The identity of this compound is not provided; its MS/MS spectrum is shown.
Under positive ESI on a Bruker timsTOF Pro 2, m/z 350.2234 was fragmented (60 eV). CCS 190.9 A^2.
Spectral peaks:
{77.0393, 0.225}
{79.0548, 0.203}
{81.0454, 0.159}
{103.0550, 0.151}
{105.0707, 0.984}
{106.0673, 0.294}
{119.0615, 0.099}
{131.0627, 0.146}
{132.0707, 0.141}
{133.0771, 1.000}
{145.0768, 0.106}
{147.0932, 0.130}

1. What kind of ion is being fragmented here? [M+H]+
2. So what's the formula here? C22H27N3O
3. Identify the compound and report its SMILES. c1cnn(C2CCC2)c1C12CCC(C1)C2C(=O)NCc1cccc(C)c1
4. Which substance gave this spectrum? 1-(1-cyclobutyl-1H-pyrazol-5-yl)-N-[(3-methylphenyl)methyl]bicyclo[2.1.1]hexane-5-carboxamide
